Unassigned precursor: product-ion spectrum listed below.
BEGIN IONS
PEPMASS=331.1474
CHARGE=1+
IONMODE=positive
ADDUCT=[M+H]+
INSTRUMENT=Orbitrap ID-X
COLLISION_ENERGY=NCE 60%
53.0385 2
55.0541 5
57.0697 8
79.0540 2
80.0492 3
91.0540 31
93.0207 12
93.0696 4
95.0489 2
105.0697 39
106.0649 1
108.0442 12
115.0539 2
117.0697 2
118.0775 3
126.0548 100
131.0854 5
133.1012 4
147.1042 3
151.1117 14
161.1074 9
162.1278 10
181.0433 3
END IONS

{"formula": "C18H22N2O2S", "smiles": "COc1cccc(N(C)C(=S)Oc2cccc(C(C)(C)C)c2)n1", "name": "Pyributicarb"}
